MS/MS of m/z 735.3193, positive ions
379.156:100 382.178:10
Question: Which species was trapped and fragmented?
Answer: [2M+Na]+
Question: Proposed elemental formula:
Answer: C19H21FN4O2
Question: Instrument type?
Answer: Bruker timsTOF Pro 2
Question: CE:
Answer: 60 eV
Question: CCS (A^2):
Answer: 271.3
